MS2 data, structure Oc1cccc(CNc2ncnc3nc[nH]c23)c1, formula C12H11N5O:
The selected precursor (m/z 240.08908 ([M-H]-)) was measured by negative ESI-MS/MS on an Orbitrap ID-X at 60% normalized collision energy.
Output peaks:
MZ: 66.00934,92.02496,106.02804,107.03590,117.02026,132.03113,133.03888,134.04671
norm. int.: 0.043,0.055,0.200,0.175,0.078,0.642,1.000,0.530
annotation: -,-,-,-,C5HN4-,C5H2N5-,C5H3N5-,C5H4N5-
